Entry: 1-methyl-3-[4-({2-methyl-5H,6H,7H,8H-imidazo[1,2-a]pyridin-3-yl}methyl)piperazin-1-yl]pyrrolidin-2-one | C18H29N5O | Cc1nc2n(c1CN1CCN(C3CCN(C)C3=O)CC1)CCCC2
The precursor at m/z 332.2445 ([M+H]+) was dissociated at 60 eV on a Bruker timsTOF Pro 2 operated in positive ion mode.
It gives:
mz:95.0607 int:174;
mz:96.0449 int:110;
mz:98.0842 int:385;
mz:108.0686 int:116;
mz:109.0761 int:95;
mz:121.0763 int:182;
mz:137.1077 int:883;
mz:149.1077 int:999
CCS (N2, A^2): 257.7
